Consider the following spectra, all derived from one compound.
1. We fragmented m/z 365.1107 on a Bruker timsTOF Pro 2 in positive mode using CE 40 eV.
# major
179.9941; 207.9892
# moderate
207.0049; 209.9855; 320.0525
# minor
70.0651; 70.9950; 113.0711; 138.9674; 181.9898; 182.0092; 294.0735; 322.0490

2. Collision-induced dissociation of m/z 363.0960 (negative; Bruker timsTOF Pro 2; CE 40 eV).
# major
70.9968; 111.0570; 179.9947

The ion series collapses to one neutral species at 364.1034 from 365.1107 as [M+H]+, 364.1033 from 363.0960 as [M-H]-.
Elemental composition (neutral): C16H20N4O2S2. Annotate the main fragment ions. from the [M+H]+ precursor, 320.0525 C14H14N3O2S2+, 207.9892 C9H6NOS2+, 207.0049 C9H7N2S2+, 182.0092 C8H8NS2+, 179.9941 C8H6NS2+. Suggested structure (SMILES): Cc1nc(-c2ccsc2)sc1C(=O)NC1CCN(C(=O)NCC)C1. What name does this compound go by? N-[1-(ethylcarbamoyl)pyrrolidin-3-yl]-4-methyl-2-(thiophen-3-yl)-1,3-thiazole-5-carboxamide.
